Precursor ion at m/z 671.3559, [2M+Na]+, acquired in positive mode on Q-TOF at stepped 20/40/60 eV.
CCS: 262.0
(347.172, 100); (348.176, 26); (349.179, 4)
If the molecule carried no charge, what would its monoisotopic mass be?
324.1838
Assigned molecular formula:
C20H24N2O2
